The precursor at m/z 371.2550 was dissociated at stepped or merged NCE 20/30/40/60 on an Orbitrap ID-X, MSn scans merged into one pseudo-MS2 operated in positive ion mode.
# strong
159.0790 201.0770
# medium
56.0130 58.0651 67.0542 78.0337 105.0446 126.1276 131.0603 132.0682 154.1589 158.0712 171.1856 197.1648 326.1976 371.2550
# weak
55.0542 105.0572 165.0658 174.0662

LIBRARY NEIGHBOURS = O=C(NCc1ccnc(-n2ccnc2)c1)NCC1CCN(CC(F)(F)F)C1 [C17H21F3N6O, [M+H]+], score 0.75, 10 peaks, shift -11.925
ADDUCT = [M+H]+
CANDIDATE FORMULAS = C12H34N8O3S (+0.7 ppm), C20H30N6O (-1.0 ppm), C22H33F3O (-1.7 ppm), C19H34N2O5 (+2.6 ppm); 14 CHNOPSFCl formulas within 5 ppm
FORMULA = C20H30N6O
FRAGMENTS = 201.0770 C10H9N4O+, 171.1856 C10H23N2+, 159.0790 C9H9N3+
GROUPS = tertiary amine, urea, pyridine, imidazole
SMILES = CN(C)C(CNC(=O)NCc1ccc(-n2ccnc2)nc1)C1CCCCC1
